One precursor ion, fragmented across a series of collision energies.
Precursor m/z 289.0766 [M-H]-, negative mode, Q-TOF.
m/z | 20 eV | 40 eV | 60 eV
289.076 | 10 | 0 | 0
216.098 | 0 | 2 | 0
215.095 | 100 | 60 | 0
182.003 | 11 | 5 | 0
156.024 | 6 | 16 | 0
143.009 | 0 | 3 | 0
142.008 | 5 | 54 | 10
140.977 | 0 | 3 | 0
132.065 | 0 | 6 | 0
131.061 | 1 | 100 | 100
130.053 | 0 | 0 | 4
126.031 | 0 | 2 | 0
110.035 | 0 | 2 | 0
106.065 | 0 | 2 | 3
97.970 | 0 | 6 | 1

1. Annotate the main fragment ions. 182.003 C6H4N3O2S-, 156.024 C5H6N3OS-, 142.008 C4H4N3OS-
2. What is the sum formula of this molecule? C13H14N4O2S
3. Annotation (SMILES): Cc1cccc(NC(=O)CSc2nnc(C)c(O)n2)c1
